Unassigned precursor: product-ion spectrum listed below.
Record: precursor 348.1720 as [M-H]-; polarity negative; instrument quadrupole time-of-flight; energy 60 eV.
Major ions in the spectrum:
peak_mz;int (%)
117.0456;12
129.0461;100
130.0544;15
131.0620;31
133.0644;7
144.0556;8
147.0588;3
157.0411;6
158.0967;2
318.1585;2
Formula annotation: C21H23N3O2. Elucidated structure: O=C(Cc1c[nH]c2ncccc12)N1CCC(c2ccccc2)C(CO)C1.
